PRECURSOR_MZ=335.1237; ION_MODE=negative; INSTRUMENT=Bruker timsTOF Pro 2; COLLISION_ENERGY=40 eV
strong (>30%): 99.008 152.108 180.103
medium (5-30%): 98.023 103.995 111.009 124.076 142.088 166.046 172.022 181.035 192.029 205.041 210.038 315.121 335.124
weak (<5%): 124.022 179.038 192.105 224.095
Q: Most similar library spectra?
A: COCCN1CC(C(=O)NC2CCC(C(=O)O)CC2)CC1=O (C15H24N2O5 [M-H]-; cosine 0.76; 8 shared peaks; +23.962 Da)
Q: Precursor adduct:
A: [M-H]-
Q: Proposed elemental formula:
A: C14H19F3N2O4
Q: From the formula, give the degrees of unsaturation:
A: 5
Q: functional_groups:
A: carboxylic acid; amide; lactam; trifluoromethyl
Q: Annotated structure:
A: O=C(O)C1CCC(NC(=O)C2CC(=O)N(CC(F)(F)F)C2)CC1
